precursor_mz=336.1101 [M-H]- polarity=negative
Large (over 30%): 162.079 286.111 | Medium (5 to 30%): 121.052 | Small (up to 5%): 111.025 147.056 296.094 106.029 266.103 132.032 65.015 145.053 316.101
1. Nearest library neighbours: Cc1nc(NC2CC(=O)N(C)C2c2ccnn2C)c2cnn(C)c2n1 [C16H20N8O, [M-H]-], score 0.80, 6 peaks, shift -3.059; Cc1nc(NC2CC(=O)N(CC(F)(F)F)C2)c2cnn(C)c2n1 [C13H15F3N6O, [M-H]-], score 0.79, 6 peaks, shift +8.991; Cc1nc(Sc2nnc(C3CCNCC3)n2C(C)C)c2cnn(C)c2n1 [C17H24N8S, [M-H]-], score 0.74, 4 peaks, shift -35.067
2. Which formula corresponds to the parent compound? C15H14F3N5O
3. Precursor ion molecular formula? C15H13F3N5O-
4. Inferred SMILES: FC(F)Oc1cccc(F)c1CNc1nc(C)nc2c1cnn2C
5. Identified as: N-{[2-(difluoromethoxy)-6-fluorophenyl]methyl}-1,6-dimethyl-1H-pyrazolo[3,4-d]pyrimidin-4-amine
6. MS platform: Bruker timsTOF Pro 2
7. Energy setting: stepped 20/40/60 eV
8. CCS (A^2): 174.1
